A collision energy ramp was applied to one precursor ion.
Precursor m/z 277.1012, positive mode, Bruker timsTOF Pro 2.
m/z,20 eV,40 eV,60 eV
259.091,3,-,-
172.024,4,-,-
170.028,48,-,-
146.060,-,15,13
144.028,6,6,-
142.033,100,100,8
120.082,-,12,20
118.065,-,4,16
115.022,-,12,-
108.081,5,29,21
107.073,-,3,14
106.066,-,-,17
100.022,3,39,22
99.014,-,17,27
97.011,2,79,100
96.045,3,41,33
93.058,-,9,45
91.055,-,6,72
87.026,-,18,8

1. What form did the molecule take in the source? [M+H]+
2. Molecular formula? C14H16N2O2S
3. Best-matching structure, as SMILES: c1cc(C)ccc1NC(=O)CSCc1cc(C)on1
4. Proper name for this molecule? 2-{[(5-methyl-1,2-oxazol-3-yl)methyl]sulfanyl}-N-(4-methylphenyl)acetamide
